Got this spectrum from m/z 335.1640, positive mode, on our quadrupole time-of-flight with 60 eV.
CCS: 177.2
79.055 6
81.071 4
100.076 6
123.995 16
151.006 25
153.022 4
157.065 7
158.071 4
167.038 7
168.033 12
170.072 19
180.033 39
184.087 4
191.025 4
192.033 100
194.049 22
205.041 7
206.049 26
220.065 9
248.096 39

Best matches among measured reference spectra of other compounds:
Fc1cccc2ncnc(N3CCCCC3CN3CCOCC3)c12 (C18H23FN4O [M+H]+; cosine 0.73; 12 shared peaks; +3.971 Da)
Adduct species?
[M+H]+
Which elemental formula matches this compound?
C17H23ClN4O
Which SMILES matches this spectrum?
Cc1nc(N2CCCCC2CN2CCOCC2)c(Cl)cc1C#N
